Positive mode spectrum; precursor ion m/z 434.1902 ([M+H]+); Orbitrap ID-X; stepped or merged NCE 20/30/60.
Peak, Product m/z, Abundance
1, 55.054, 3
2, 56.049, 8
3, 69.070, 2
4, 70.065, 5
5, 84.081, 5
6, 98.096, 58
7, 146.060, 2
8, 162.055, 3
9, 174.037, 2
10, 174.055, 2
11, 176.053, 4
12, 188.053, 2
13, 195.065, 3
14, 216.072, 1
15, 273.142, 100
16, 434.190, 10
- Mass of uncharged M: 433.1824
- Ion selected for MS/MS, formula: C25H28N3O2S+
- Assigned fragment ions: 273.142 C16H21N2S+; 98.096 C6H12N+; 84.081 C5H10N+; 70.065 C4H8N+; 56.049 C3H6N+
- Fragment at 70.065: C4H8N+
- Name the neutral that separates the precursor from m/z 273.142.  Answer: C9H7NO2
- what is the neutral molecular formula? C25H27N3O2S
- Hydrogen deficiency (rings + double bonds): 14
- Which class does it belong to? Piperazines
- Functional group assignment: tertiary amine; aniline nitrogen; benzene ring; pyridine; piperazine; thiophene
- Any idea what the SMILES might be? O=c1ccc2ccc(OCCCCN3CCN(c4cccc5sccc45)CC3)cc2[nH]1
- Name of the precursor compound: Brexpiprazole
